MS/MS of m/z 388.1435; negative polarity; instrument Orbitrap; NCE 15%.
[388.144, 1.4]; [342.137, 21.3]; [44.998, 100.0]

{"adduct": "[M+HCOO]-", "neutral_mass": "343.1445", "formula": "C17H18FN5O2", "neutral_losses": "CH2O2 (formic acid from the adduct) to 342.137", "smiles": "C1CN(c2nc3c(F)cccc3o2)CCC1NC(=O)c1cnn(C)c1"}
